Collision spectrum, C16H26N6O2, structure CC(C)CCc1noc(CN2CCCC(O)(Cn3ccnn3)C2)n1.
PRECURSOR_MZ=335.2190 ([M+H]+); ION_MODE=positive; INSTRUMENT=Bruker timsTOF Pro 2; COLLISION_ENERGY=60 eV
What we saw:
# ++ (5-30%)
195.124 [C9H15N4O+], 164.072, 120.082, 109.089 [C7H11N+], 108.081 [C7H10N+], 98.097 [C6H12N+], 94.066 [C6H8N+], 82.065 [C5H8N+], 81.058 [C5H7N+], 80.050 [C5H6N+], 79.055 [C6H7+], 70.065 [C4H8N+]
# +++ (above 30% of base peak)
136.040, 126.092 [C7H12NO+], 112.077 [C6H10NO+], 110.097 [C7H12N+], 98.060 [C5H8NO+], 96.081 [C6H10N+], 84.081 [C5H10N+]
CCS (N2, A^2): 179.9
